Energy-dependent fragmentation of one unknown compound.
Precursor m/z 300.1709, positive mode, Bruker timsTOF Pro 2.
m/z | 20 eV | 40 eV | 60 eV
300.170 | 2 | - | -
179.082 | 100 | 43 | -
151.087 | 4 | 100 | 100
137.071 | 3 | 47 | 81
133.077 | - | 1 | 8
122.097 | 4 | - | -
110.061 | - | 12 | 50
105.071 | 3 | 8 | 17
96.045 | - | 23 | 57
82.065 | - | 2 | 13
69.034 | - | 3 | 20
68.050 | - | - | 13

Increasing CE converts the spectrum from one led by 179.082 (C9H11N2O2+) to one led by 151.087 (C8H11N2O+).
ADDUCT	[M+H]+
FRAGMENTS	179.082 C9H11N2O2+; 151.087 C8H11N2O+; 137.071 C7H9N2O+; 105.071 C8H9+; 96.045 C5H6NO+; 82.065 C5H8N+; 69.034 C4H5O+; 68.050 C4H6N+
FORMULA	C17H21N3O2
SMILES	Cc1nc(C)c(CCC(=O)NCCc2ccccc2)c(=O)[nH]1
